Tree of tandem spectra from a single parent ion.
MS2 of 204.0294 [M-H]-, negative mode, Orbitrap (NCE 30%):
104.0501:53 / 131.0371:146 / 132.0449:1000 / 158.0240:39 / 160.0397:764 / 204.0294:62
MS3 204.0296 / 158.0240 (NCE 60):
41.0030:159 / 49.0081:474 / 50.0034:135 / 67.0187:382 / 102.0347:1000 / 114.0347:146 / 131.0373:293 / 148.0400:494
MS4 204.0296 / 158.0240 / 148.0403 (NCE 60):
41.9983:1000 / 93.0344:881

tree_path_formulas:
C10H6NO4-, minus CH2O2 gives C9H4NO2-
Q: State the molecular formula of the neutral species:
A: C10H7NO4
Q: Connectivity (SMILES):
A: O=C(O)c1ccc(-c2ccco2)[nH]c1=O
